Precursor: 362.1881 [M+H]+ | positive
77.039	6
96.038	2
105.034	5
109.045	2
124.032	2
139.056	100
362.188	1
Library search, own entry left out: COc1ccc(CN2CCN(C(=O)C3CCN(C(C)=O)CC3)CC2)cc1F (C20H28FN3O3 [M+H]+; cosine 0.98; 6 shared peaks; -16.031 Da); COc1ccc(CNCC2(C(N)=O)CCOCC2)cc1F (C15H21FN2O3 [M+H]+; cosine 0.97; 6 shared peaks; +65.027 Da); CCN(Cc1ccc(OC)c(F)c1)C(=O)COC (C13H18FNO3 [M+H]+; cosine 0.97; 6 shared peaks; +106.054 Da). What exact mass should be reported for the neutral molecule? 361.1802. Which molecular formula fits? C19H24FN3O3. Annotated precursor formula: C19H25FN3O3+. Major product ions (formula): 139.056 C8H8FO+; 105.034 C7H5O+; 77.039 C6H5+. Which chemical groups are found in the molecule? amide, methoxy, tertiary amine, benzene ring, piperazine, aryl fluoride. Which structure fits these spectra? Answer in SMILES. CCc1noc(C)c1C(=O)N1CCN(Cc2ccc(OC)c(F)c2)CC1. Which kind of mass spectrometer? Bruker timsTOF Pro 2. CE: 20/40/60 eV combined. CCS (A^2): 193.5.
